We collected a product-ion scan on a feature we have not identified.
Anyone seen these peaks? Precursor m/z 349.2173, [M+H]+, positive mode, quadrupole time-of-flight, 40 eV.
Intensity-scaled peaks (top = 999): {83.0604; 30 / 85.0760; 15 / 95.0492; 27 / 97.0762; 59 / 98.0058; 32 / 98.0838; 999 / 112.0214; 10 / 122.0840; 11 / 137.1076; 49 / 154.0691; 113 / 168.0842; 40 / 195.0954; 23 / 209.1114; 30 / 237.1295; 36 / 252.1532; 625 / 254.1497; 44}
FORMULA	C17H28N6S
GROUPS	tertiary amine; piperazine; thiazole
SMILES	CCn1ncnc1CN1CCN(Cc2csc(C(C)(C)C)n2)CC1
